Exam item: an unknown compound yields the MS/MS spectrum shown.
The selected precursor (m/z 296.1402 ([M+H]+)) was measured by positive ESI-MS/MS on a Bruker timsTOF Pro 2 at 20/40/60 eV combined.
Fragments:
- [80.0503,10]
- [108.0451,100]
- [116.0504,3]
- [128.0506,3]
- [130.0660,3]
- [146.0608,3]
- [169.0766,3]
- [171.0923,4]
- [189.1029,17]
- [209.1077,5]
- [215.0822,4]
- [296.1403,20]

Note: [M+H]+ assumed; M = 296.1402 - 1.0073 = 295.1329 Da.
Mass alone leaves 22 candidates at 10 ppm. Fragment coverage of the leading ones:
C8H19FN7O2P +2.5 ppm, 98%
C17H17N3O2 +2.9 ppm, 100%
C10H14FN9O +8.1 ppm, 100%
Coverage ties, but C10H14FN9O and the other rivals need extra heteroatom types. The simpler C17H17N3O2 is right (+2.9 ppm; RDBE 11).
Formulas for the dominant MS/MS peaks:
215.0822 C12H11N2O2+, loss of C5H7N
209.1077 C14H13N2+, loss of C3H5NO2
189.1029 C11H13N2O+, loss of C6H5NO
171.0923 C11H11N2+, loss of C6H7NO2
169.0766 C11H9N2+, loss of C6H9NO2
128.0506 C9H6N+, loss of C8H12N2O2
116.0504 C8H6N+, loss of C9H12N2O2
108.0451 C6H6NO+, loss of C11H12N2O
80.0503 C5H6N+, loss of C12H12N2O2
Possible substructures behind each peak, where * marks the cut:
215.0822 *C(=O)N1CCOC(c2cccc(C#N)c2)C1
189.1029 *N1CCOC(c2cccc(C#N)c2)C1
128.0506 *CC(*)c1cccc(C#N)c1
116.0504 *C(*)c1cccc(C#N)c1
Assigned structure Cc1cc[nH]c1C(=O)N1CCOC(c2cccc(C#N)c2)C1; molecular formula C17H17N3O2.
